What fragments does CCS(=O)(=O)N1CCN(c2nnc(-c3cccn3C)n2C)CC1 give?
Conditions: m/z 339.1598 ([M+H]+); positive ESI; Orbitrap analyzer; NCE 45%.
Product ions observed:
m/e	Height	Annotation
190.1086	1.00	C9H12N5+
177.1008	0.23	C8H11N5+
218.1400	0.15	C11H16N5+
339.1593	0.13	C14H23N6O2S+
191.1164	0.10	C9H13N5+
178.1086	0.06	C8H12N5+
204.1244	0.06	C10H14N5+
176.0930	0.06	C8H10N5+
247.1664	0.06	C12H19N6+
245.1508	0.03	C12H17N6+
